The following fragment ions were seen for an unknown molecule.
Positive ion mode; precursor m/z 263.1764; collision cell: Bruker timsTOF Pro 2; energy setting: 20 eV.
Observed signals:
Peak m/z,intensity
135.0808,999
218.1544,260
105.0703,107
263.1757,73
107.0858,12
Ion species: [M+H]+
Q: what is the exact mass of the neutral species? 262.1681
Parent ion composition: C15H23N2O2+
Main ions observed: 218.1544 C14H20NO+, 135.0808 C9H11O+, 105.0703 C8H9+
Give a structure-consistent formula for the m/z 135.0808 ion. C9H11O+
Which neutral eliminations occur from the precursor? CH3NO (formamide (or NH3 + CO)) to 218.1544
Predicted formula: C15H22N2O2
In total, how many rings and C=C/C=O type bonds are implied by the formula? 6
Which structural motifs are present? amide; methoxy; secondary amine; benzene ring
Please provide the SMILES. COc1cccc(CNC2(C(N)=O)CCCC2)c1C
Compound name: 1-{[(3-methoxy-2-methylphenyl)methyl]amino}cyclopentane-1-carboxamide
